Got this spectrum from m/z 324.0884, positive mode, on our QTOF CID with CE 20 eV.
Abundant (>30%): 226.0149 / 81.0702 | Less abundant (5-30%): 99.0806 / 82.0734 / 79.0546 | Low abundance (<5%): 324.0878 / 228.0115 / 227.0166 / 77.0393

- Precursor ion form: [M+H]+
- MolecularFormula: C13H16F3NO3S
- Fragment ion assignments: 226.0149 C7H7F3NO2S+, 99.0806 C6H11O+, 81.0702 C6H9+, 79.0546 C6H7+
- In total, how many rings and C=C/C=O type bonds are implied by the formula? 5
- In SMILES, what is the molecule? O=S(=O)(c1ccc(NC2CCC(O)CC2)cc1)C(F)(F)F
